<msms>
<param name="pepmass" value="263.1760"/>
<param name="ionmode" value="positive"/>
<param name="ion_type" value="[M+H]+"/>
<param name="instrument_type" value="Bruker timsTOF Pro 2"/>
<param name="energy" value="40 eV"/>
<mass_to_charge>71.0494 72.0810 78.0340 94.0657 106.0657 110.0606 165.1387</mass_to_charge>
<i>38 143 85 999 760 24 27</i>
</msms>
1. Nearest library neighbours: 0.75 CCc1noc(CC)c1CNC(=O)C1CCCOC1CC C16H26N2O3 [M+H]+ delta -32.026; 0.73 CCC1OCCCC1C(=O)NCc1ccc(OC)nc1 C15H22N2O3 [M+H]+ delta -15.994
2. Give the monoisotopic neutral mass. 262.1681
3. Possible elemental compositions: C12H23FN2O3 (-2.1 ppm), C15H22N2O2 (+2.3 ppm), C14H27ClO2 (-4.7 ppm); 7 CHNOPSFCl formulas within 10 ppm
4. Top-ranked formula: C15H22N2O2
5. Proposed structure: CCCN(CCc1ccccn1)C(=O)C1(O)CCC1
